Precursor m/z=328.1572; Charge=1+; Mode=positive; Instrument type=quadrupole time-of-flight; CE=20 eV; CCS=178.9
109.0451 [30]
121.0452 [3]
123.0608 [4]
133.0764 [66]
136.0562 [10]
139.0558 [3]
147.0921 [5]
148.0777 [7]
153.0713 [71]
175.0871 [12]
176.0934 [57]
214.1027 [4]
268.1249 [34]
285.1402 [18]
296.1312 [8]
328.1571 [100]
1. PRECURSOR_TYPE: [M+H]+
2. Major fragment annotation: 176.0934 C8H10N5+, 153.0713 C9H10FO+, 109.0451 C7H6F+
3. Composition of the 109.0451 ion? C7H6F+
4. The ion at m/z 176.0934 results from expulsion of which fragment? C9H9FO
5. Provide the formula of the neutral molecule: C17H18FN5O
6. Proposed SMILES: COC(CNc1nnnn1-c1ccc(C)cc1)c1ccc(F)cc1
